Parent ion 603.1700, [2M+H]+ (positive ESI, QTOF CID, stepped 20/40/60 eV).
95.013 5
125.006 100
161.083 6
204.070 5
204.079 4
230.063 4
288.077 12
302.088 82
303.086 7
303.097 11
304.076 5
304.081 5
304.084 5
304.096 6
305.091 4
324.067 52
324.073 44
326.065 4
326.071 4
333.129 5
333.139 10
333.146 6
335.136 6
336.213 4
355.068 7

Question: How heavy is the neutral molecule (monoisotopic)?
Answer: 301.0806
Question: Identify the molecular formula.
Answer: C13H19NO3S2
Question: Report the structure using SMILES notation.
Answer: CCS(=O)(=O)C1CCN(C(=O)c2ccc(C)s2)CC1
